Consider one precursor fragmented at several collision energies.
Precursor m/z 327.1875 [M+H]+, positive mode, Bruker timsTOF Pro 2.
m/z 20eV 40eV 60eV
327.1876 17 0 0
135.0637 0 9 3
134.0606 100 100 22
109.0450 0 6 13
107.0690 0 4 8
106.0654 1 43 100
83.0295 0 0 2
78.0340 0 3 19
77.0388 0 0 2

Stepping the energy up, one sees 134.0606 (C8H8NO+) lose its lead to 106.0654 (C7H8N+).
1. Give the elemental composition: C20H23FN2O
2. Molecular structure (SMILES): O=C(CCc1ccccn1)NCC1(c2ccc(F)cc2)CCCC1
